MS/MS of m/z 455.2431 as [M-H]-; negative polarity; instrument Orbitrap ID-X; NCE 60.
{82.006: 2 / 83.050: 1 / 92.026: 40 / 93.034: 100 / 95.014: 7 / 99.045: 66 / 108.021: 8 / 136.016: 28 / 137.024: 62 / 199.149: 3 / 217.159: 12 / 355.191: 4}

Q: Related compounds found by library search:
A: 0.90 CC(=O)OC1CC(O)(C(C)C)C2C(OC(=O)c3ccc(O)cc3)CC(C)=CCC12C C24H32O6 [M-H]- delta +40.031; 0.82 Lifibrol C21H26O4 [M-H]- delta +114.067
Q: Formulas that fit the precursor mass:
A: C25H38F2O3S (-1.3 ppm), C27H36O6 (-1.8 ppm), C15H34ClF5N8 (-2.5 ppm), C23H32N6O4 (+4.1 ppm), C19H37FN2O9 (+4.5 ppm); 59 CHNOPSFCl formulas within 5 ppm
Q: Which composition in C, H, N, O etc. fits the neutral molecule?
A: C27H36O6
Q: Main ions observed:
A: 137.024 C7H5O3-, 99.045 C5H7O2-, 93.034 C6H5O-
Q: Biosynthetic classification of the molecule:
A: Terpenoids / Sesquiterpenoids / Daucane sesquiterpenoids
Q: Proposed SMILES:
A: CC=C(C)C(=O)OC1C=C(C)CC(OC(=O)c2ccc(O)cc2)C2C1(C)CCC2(O)C(C)C
Q: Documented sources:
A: Ferula communis, Ferula vesceritensis
